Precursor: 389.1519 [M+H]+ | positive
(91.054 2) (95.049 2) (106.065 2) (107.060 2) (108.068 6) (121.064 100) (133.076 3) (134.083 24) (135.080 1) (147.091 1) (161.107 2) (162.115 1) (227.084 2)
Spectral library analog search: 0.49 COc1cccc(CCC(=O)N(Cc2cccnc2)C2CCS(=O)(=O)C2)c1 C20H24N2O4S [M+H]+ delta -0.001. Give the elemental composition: C20H24N2O4S. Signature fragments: 121.064 = methoxybenzyl, 91.054 = benzyl/tropylium. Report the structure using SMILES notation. COc1ccc(CCC(=O)Nc2ccc(N3CCCCS3(=O)=O)cc2)cc1. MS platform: Orbitrap ID-X. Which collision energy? 60% (normalized).
